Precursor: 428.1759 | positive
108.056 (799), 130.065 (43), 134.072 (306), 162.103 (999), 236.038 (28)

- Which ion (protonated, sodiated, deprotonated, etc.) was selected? [M+H]+
- Elemental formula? C21H25N5O3S
- Give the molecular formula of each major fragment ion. 162.103 C9H12N3+; 134.072 C7H8N3+; 130.065 C9H8N+; 108.056 C5H6N3+
- Please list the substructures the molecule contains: sulfone, tertiary amine, benzene ring, piperidine, pyrimidine
- What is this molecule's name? N-{[2-(4-methanesulfonylphenyl)-1,3-oxazol-4-yl]methyl}-N-methyl-1-(pyrimidin-2-yl)piperidin-4-amine
- Annotation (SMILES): CN(Cc1coc(-c2ccc(S(C)(=O)=O)cc2)n1)C1CCN(c2ncccn2)CC1
- Which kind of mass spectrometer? Bruker timsTOF Pro 2
- Energy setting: 40 eV
- CCS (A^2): 209.9
